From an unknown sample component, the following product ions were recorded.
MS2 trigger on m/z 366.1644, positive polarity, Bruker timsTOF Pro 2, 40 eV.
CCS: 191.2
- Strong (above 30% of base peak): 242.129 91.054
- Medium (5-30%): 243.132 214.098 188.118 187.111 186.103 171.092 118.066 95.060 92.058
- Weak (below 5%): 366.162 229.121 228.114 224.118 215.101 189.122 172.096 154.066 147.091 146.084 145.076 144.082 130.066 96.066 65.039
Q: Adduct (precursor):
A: [M+H]+
Q: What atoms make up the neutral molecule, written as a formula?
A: C21H23N3OS
Q: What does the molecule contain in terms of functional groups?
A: amide; thioether; benzene ring; pyrazole
Q: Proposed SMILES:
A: Cc1nn(-c2ccccc2)c(C)c1NC(=O)CCSCc1ccccc1
